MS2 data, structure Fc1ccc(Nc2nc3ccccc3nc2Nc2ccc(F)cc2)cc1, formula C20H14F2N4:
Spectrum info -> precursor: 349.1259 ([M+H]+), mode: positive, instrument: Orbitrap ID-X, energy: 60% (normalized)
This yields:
mzs = [65.0383, 92.0492, 110.0398, 112.0554, 218.0715, 228.0935, 237.0701, 238.0779]
intensities = [7, 30, 11, 5, 6, 12, 6, 100]
assignment = ["", "C6H6N+", "C6H5FN+", "C6H7FN+", "C14H8N3+", "", "", "C14H9FN3+"]
